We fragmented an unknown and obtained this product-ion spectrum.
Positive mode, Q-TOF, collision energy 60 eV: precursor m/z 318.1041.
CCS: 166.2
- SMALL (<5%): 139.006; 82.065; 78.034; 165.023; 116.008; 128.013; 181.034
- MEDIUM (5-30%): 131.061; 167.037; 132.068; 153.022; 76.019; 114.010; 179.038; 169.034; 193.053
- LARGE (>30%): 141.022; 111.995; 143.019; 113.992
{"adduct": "[M+H]+", "neutral_mass": "317.0965", "precursor_ion": "C13H21ClN3O2S+", "fragments": "141.022 C6H6ClN2+; 131.061 C8H7N2+; 111.995 C5H3ClN+", "formula": "C13H20ClN3O2S", "rdbe": "5", "groups": "aniline nitrogen, sulfonamide, pyridine, piperidine, aryl chloride", "name": "N-[1-(5-chloropyridin-2-yl)piperidin-4-yl]-N-methylethane-1-sulfonamide", "smiles": "CCS(=O)(=O)N(C)C1CCN(c2ccc(Cl)cn2)CC1"}
